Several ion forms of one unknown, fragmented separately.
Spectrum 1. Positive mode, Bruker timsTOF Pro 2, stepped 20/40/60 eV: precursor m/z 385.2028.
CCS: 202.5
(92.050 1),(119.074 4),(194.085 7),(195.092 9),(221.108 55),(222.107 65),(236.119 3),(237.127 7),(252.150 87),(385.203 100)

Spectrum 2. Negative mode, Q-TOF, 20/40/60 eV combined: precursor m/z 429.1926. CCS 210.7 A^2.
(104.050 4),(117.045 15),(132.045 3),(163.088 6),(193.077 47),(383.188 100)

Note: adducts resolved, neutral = 384.1955 from 385.2028 as [M+H]+; 384.1944 from 429.1926 as [M+HCOO]-.
{"formula": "C24H24N4O", "fragments": "from the [M+HCOO]- precursor, 383.188 C24H23N4O-, 193.077 C13H9N2-, 163.088 C9H11N2O-, 117.045 C7H5N2-, 104.050 C7H6N-", "smiles": "CC(c1ccc(-n2cnc3ccccc32)cc1)N(C)C(=O)NCc1ccccc1"}
